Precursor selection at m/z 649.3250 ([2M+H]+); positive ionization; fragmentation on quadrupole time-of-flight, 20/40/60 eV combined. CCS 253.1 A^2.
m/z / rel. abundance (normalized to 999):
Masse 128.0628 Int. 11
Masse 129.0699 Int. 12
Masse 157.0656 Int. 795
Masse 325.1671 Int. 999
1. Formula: C18H20N4O2
2. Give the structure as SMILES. C1CCCC(c2nc(=O)[nH][nH]2)N1C(=O)c1ccc2c(c1)CCC=C2
